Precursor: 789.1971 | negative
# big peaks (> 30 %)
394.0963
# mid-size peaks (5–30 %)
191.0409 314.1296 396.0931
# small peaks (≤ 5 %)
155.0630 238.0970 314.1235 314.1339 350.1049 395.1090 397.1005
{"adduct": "[2M-H]-", "formula": "C21H18ClN3O3", "precursor_ion": "C42H35Cl2N6O6-", "fragments": "394.0963 C21H17ClN3O3-", "smiles": "Cc1cc(C(=O)N2Cc3ccccc3CC2C(=O)O)nn1-c1ccccc1Cl", "instrument": "Bruker timsTOF Pro 2", "collision_energy": "20/40/60 eV combined", "ccs": "266.2"}
